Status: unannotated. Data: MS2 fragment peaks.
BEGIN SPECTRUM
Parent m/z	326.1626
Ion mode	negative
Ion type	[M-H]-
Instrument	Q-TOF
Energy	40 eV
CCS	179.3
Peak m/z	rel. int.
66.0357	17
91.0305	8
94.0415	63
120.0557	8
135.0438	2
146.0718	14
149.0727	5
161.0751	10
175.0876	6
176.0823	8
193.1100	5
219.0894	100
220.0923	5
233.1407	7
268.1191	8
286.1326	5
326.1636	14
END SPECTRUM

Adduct [M-H]- -> M = 326.1626 + 1.0073 = 327.1699 Da
Q: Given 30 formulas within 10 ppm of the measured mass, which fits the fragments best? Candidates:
C17H21N5O2 +1.1 ppm, 96%
C14H22FN5O3 -2.4 ppm, 95%
C12H22ClN9 +3.7 ppm, 95%
C15H20F3N5 +8.5 ppm, 94%
C14H25N5O2S -9.2 ppm, 95%
On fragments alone C17H21N5O2 and C12H22ClN9 are a draw. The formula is C17H21N5O2 (+1.1 ppm, RDBE 10).
My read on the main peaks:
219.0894 C10H11N4O2-, loss of C7H9N
193.1100 C9H13N4O-, loss of C8H7NO
176.0823 C9H10N3O-, loss of C8H10N2O
175.0876 C10H11N2O-, loss of C7H9N3O
146.0718 C8H8N3-, loss of C9H12N2O2
120.0557 C6H6N3-, loss of C11H14N2O2
94.0415 C4H4N3-, loss of C13H16N2O2
91.0305 C5H3N2-, loss of C12H17N3O2
66.0357 C4H4N-, loss of C13H16N4O2
Annotation: O=C(NC1CCOCC1Nc1ccncn1)c1cccn1C1CC1, C17H21N5O2
